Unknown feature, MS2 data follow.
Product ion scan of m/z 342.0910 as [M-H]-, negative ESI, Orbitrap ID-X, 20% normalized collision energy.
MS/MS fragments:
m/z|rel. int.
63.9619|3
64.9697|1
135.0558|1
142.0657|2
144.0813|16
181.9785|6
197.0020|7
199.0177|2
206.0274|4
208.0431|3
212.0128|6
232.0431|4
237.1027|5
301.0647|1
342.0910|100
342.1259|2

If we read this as [M-H]-, the neutral should be 342.0910 + 1.0073 = 343.0983 Da.
42 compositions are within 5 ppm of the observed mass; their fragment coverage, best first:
C17H17N3O3S -2.3 ppm, 100%
C9H19ClFN7O2S -3.1 ppm, 89%
C11H18N7O2PS +0.7 ppm, 67%
C17H17N3O3S is favoured by the fragmentation data (-2.3 ppm; RDBE 11).
So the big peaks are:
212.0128 C7H6N3O3S-, loss of C10H10
197.0020 C7H5N2O3S-, loss of C10H11N
181.9785 C6H2N2O3S-, loss of C11H14N
144.0813 C10H10N-, loss of C7H6N2O3S
Formula C17H17N3O3S - structure Cc1ccc2c(c1)CCC2NS(=O)(=O)c1cnc2onc(C)c2c1.
